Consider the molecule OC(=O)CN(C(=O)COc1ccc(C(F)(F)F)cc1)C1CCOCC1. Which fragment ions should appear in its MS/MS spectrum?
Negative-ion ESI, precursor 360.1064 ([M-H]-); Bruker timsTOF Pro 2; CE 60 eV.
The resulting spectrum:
MZ = np.array([73.0088, 121.0092, 141.0154, 145.0264, 161.0221])
abundance = np.array([2, 22, 23, 6, 100])
ion = ["C6H-", "C7H2FO-", "C7H3F2O-", "C7H4F3-", "C7H4F3O-"]
Ion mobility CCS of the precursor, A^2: 182.5
